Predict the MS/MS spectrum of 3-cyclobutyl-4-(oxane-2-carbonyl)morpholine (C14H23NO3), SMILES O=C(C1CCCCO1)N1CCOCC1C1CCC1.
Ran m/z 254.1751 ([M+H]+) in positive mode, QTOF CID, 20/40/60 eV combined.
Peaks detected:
m/z | Intensity (%)
254.1757 | 93
174.1131 | 15
156.1027 | 41
142.1231 | 28
85.0649 | 100
81.0699 | 8
79.0542 | 5
74.0603 | 2
72.0444 | 7
67.0544 | 13
